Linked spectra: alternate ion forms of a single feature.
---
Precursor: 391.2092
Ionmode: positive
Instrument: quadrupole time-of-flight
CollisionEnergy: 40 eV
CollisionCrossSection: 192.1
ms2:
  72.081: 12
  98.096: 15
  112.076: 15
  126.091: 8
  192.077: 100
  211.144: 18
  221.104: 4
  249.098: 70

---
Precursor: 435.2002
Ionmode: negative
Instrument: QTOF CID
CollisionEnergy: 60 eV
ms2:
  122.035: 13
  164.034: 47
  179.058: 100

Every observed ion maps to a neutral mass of 390.2019 from 391.2092 as [M+H]+; 390.2020 from 435.2002 as [M+HCOO]-.
1. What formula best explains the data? C18H26N6O4
2. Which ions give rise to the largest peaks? from the [M+H]+ precursor, 249.098 C11H13N4O3+; 211.144 C11H19N2O2+; 192.077 C9H10N3O2+; 112.076 C6H10NO+; 98.096 C6H12N+
3. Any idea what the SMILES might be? CC(NC(=O)CCCn1cnc2c1c(=O)n(C)c(=O)n2C)C(=O)N1CCCC1
